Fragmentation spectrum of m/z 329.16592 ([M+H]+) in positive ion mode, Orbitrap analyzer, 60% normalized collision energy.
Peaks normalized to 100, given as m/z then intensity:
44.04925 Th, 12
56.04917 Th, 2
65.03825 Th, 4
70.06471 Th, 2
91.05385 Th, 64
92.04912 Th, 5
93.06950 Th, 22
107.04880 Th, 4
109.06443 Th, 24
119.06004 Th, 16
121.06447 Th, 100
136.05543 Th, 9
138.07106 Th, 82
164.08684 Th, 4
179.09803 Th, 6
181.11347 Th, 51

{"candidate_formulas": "C19H21FN2O2 (-0.2 ppm), C10H23F2N6O2P (-0.5 ppm), C9H19F3N8O2 (+1.0 ppm), C21H25ClO (-2.3 ppm), C15H30Cl2O3 (+4.4 ppm); 22 CHNOPSFCl formulas within 5 ppm", "formula": "C19H21FN2O2", "smiles": "COc1ccccc1CC(=O)N1CCN(c2ccc(F)cc2)CC1"}
